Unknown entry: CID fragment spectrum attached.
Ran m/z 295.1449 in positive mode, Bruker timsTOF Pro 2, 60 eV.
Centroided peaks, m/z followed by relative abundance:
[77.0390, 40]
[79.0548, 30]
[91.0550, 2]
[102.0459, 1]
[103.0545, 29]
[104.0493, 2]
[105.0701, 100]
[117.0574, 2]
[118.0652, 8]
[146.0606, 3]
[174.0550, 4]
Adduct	[M+H]+
Neutral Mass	294.1368
Precursor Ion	C18H19N2O2+
Fragments	118.0652 C8H8N+; 105.0701 C8H9+; 103.0545 C8H7+; 79.0548 C6H7+; 77.0390 C6H5+
Diagnostic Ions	91.0550 = benzyl/tropylium; 77.0390 = phenyl
Formula	C18H18N2O2
Rdbe	11
Groups	amide, lactam, benzene ring
Smiles	Cc1ccc(CNC(=O)c2ccc3c(c2)CCC(=O)N3)cc1
